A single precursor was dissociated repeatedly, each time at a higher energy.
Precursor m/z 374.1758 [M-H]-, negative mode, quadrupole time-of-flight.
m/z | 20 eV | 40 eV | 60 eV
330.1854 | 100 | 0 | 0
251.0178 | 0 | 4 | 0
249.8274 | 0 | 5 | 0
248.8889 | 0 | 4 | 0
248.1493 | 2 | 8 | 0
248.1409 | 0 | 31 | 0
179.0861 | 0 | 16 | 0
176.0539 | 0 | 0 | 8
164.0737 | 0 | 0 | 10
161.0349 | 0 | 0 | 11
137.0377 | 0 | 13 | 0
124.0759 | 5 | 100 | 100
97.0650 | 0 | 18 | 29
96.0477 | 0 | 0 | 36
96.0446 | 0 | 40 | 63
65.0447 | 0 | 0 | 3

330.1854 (C15H28N3O3S-) is most intense at low collision energy but is overtaken by 124.0759 (C7H10NO-) at high collision energy.
{"fragments": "330.1854 C15H28N3O3S-; 179.0861 C6H15N2O2S-; 137.0377 C3H9N2O2S-; 124.0759 C7H10NO-; 96.0446 C5H6NO-", "formula": "C16H29N3O5S", "name": "1-[4-(dipropylsulfamoyl)piperazine-1-carbonyl]cyclobutane-1-carboxylic acid", "smiles": "CCCN(CCC)S(=O)(=O)N1CCN(C(=O)C2(C(=O)O)CCC2)CC1"}
